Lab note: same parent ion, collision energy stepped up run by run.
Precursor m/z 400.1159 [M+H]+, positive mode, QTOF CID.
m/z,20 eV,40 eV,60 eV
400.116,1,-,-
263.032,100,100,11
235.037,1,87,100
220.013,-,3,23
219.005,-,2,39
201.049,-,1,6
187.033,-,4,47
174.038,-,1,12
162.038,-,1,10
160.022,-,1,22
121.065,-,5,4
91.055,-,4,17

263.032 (C12H11N2OS2+) rules the low-energy spectrum, and 235.037 (C11H11N2S2+) rules the high-energy one.
{"fragments": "263.032 C12H11N2OS2+, 235.037 C11H11N2S2+, 219.005 C10H7N2S2+, 187.033 C10H7N2S+, 174.038 C10H8NS+, 162.038 C9H8NS+, 160.022 C9H6NS+, 91.055 C7H7+", "formula": "C20H21N3O2S2", "smiles": "COc1ccccc1CNC(=O)CSc1ncnc2sc3c(c12)CCCC3"}
